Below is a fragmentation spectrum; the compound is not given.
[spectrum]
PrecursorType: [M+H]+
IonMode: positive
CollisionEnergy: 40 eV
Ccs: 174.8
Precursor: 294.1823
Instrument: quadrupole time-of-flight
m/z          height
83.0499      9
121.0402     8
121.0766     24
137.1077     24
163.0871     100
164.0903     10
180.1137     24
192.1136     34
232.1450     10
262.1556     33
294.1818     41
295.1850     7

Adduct [M+H]+ -> M = 294.1823 - 1.0073 = 293.1750 Da
Within 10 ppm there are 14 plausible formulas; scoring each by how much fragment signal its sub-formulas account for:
C15H23N3O3 +3.7 ppm, 94%
C9H24N7O2P +7.2 ppm, 42%
C8H20FN9O2 +9.0 ppm, 86%
The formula C15H23N3O3 best accounts for the observed fragments, at +3.7 ppm and RDBE 6.
Taking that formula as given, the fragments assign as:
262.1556 C14H20N3O2+, loss of methanol (CH4O)
232.1450 C13H18N3O+, loss of C2H6O2
192.1136 C10H14N3O+, loss of C5H10O2
180.1137 C9H14N3O+, loss of C6H10O2
163.0871 C9H11N2O+, loss of C6H13NO2
137.1077 C8H13N2+, loss of C7H11NO3
121.0766 C7H9N2+, loss of C8H15NO3
121.0402 C6H5N2O+, loss of C9H19NO2
83.0499 C5H7O+, loss of C10H17N3O2
Cleavage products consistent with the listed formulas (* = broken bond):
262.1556 *C1CCOCC1NC(=O)c1cnc2n1CCCCC2
192.1136 *C(*)NC(=O)c1cnc2n1CCCCC2
180.1137 *NC(=O)c1cnc2n1CCCCC2
163.0871 *C(=O)c1cnc2n1CCCCC2
ID: C(=O)(NC1COCCC1OC)c1cnc2n1CCCCC2  FORMULA: C15H23N3O3
